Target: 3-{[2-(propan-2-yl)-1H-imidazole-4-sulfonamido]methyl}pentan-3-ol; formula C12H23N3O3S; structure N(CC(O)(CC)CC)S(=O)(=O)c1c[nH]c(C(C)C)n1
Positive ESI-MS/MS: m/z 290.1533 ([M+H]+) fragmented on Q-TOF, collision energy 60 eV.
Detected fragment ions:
	(67.0300,3) (C3H3N2+)
	(70.0660,18) (C4H8N+)
	(80.0502,6) (C5H6N+)
	(82.0659,22) (C5H8N+)
	(84.0812,100) (C5H10N+)
	(92.0506,5) (C6H6N+)
	(94.0533,13) (C5H6N2+)
	(95.0611,6) (C5H7N2+)
	(98.0970,6) (C6H12N+)
	(100.1125,8) (C6H14N+)
	(102.0381,10)
	(108.0689,5) (C6H8N2+)
	(109.0767,30) (C6H9N2+)
	(110.0840,23) (C6H10N2+)
	(129.0491,13) (C5H9N2S+)
	(173.0377,9) (C6H9N2O2S+)
Ion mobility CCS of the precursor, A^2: 165.8
